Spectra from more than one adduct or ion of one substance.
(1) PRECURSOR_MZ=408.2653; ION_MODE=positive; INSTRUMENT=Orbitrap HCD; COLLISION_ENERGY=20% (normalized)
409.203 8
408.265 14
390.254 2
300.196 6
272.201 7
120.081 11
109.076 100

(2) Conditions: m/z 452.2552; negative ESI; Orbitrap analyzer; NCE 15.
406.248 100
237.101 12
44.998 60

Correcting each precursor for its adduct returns 407.2580 from 408.2653 as [M+H]+; 407.2570 from 452.2552 as [M+HCOO]-.
FORMULA: C25H33N3O2
FRAGMENTS: from the [M+HCOO]- precursor, 406.248 C25H32N3O2-
SMILES: CC(C)C1CCC(C(=O)NC(Cc2ccccc2)C(=O)NCc2ccccn2)CC1
